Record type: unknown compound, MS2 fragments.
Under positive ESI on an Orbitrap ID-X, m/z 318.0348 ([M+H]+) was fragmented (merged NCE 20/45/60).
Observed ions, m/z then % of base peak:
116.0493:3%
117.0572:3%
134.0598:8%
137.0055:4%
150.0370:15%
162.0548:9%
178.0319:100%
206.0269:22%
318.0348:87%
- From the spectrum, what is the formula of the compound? C16H12ClNO2S
- Name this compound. 3-[(4-chlorophenyl)sulfanyl]-4-hydroxy-1-methyl-2(1H)-quinolinone
- Resolved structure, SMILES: Cn1c(=O)c(Sc2ccc(Cl)cc2)c(O)c2ccccc21
